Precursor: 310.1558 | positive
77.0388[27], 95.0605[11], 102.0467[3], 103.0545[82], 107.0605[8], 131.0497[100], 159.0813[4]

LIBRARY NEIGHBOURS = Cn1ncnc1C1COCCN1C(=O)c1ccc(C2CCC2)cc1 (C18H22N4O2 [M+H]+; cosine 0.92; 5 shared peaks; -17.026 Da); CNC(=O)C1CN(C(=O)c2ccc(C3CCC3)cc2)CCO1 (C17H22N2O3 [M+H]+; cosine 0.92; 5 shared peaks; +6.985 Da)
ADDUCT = [M+H]+
CANDIDATE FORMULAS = C18H19N3O2 (+2.6 ppm), C17H24ClNO2 (-3.3 ppm), C14H25ClFNO3 (-7.0 ppm), C13H17F2N7 (-9.1 ppm); 26 CHNOPSFCl formulas within 10 ppm
FORMULA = C18H19N3O2
PRECURSOR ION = C18H20N3O2+
DIAGNOSTIC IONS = 77.0388 = phenyl
SMILES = O=C(CNC(=O)c1ccc(C2CCC2)cc1)Nc1cccnc1
NAME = 2-[(4-cyclobutylphenyl)formamido]-N-(pyridin-3-yl)acetamide
INSTRUMENT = Bruker timsTOF Pro 2
COLLISION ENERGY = 60 eV
CCS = 187.1
